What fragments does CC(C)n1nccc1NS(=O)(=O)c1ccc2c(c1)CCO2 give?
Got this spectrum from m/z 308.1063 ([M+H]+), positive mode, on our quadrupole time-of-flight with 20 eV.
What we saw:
# MZ	INTENSITY
120.0572	2
183.0112	13
200.0820	20
202.0977	2
248.0489	2
266.0598	100
308.1066	15
Collision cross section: 171.7
